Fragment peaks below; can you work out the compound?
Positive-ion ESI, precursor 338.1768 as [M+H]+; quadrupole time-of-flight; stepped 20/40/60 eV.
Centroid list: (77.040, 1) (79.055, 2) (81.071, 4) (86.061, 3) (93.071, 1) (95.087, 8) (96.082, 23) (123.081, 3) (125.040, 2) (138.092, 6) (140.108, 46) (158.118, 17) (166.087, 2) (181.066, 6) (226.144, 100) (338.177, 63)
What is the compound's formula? C18H24FNO4. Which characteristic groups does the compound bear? carboxylic acid; amide; benzene ring; piperidine; aryl fluoride. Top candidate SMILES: O=C(O)CCC1CCCN(C(=O)CCCOc2ccccc2F)C1. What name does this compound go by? 3-{1-[4-(2-fluorophenoxy)butanoyl]piperidin-3-yl}propanoic acid.
